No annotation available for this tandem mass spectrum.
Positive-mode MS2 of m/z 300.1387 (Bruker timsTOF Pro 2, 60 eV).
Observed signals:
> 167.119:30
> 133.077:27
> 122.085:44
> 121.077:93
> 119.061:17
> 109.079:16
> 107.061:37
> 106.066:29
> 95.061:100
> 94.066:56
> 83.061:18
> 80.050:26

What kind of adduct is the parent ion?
[M+H]+
Top-ranked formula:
C13H21N3O3S
Name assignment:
N-{[(2R,3S)-2-(1-methyl-1H-pyrazol-5-yl)oxan-3-yl]methyl}cyclopropanesulfonamide
Translate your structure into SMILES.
Cn1nccc1C1OCCCC1CNS(=O)(=O)C1CC1
